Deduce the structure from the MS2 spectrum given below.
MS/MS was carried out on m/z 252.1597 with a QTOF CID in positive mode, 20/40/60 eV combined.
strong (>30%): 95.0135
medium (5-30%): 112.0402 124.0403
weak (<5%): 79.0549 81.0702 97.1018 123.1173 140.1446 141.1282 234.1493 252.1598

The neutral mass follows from [M+H]+ as 252.1597 - 1.0073 = 251.1524 Da.
Accurate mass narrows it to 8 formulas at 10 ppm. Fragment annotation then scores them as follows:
C14H21NO3 +1.1 ppm, 100%
C12H23F2NS +2.0 ppm, 8%
C9H22ClN5O +4.5 ppm, 94%
C12H18FN5 -8.8 ppm, 9%
Taking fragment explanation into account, C14H21NO3 ranks highest (+1.1 ppm; RDBE 5).
Interpreting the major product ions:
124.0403 C6H6NO2+, loss of C8H16O
123.1173 C9H15+, loss of C5H7NO3
112.0402 C5H6NO2+, loss of C9H16O
95.0135 C5H3O2+, loss of C9H19NO
81.0702 C6H9+, loss of C8H13NO3
Explained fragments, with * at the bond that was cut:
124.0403 *CNC(=O)c1ccco1
112.0402 *NC(=O)c1ccco1
95.0135 *C(=O)c1ccco1
Structure: C(=O)(NCC1CCOC1C(C)(C)C)c1ccco1 (C14H21NO3).
